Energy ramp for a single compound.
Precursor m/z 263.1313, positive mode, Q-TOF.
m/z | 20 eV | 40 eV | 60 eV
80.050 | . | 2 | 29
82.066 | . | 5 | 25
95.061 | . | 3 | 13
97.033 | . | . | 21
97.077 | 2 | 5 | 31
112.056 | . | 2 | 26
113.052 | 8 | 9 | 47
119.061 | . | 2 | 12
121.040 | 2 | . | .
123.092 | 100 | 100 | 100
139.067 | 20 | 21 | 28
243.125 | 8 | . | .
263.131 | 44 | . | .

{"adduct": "[M+H]+", "fragments": "139.067 C7H8FN2+; 119.061 C7H7N2+; 113.052 C5H6FN2+; 97.077 C5H9N2+; 97.033 C5H4FN+", "formula": "C13H15FN4O", "smiles": "Cc1cc(C)n(C(C)C(=O)Nc2ccncc2F)n1"}
